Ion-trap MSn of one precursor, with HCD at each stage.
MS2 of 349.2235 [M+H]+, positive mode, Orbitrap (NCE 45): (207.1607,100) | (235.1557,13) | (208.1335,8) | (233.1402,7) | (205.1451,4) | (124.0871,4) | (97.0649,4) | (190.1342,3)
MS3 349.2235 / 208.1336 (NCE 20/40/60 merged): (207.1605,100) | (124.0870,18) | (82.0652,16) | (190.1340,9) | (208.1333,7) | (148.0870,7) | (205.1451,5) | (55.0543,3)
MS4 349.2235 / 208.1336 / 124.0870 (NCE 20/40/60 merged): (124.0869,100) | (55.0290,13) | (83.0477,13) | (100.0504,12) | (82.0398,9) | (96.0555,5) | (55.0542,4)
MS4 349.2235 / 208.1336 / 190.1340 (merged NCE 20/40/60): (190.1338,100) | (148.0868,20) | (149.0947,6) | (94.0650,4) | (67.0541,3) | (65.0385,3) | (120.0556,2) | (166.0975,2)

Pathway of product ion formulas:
C18H29N4O3+, minus C6H11N3O gives C12H18NO2+
Deduce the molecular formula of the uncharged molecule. C18H28N4O3
Annotated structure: O=C(C(O)C1CCOCC1)N1CCC(c2nnc3n2CCCC3)CC1
Which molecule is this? 2-hydroxy-2-(oxan-4-yl)-1-(4-{5H,6H,7H,8H-[1,2,4]triazolo[4,3-a]pyridin-3-yl}piperidin-1-yl)ethan-1-one
